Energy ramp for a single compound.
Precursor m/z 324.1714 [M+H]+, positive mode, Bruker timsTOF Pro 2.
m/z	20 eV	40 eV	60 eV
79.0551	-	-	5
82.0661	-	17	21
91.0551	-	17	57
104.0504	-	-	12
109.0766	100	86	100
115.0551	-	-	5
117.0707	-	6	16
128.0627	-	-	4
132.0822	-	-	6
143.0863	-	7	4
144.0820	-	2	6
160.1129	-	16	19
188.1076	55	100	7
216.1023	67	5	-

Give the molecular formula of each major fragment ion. 216.1023 C13H14NO2+; 188.1076 C12H14NO+; 160.1129 C11H14N+; 117.0707 C9H9+; 109.0766 C6H9N2+; 104.0504 C7H6N+; 91.0551 C7H7+; 82.0661 C5H8N+. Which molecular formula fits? C19H21N3O2. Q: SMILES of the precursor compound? Cc1cnccc1NC(=O)C(c1ccccc1)N1CCCCC1=O.
